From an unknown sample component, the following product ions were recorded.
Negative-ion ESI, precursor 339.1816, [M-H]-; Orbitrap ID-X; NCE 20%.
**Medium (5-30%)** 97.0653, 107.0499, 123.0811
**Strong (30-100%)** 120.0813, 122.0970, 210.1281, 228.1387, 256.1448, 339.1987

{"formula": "C19H24N4O2", "smiles": "O=C(NC1CC1)C(c1ccccc1)n1cc(C2(O)CCCCC2)nn1"}
